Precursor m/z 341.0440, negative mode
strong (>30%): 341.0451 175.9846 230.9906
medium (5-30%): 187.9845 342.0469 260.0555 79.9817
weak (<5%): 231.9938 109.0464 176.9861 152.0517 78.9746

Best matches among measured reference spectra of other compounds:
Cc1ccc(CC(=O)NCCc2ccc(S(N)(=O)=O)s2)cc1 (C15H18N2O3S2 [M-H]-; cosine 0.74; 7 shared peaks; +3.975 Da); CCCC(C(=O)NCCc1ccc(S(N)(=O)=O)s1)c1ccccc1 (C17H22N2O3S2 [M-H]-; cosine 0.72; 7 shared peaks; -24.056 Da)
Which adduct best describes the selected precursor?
[M-H]-
Formula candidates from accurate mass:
C14H15FN2O3S2 (+1.4 ppm), C11H19ClF4OS2 (+3.2 ppm), C10H19F4O2PS2 (+3.7 ppm), C11H11ClN6O5 (+9.7 ppm); 128 CHNOPSFCl formulas within 10 ppm
Give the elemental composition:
C14H15FN2O3S2
What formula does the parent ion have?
C14H14FN2O3S2-
Can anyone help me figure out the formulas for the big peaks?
260.0555 C14H11FNOS-, 230.9906 C7H7N2O3S2-, 187.9845 C6H6NO2S2-, 175.9846 C5H6NO2S2-, 109.0464 C7H6F-, 79.9817 H2NO2S-
Total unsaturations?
8
SMILES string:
NS(=O)(=O)c1ccc(CCNC(=O)Cc2cccc(F)c2)s1
Instrument:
Bruker timsTOF Pro 2
Which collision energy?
20 eV
CCS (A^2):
171.9
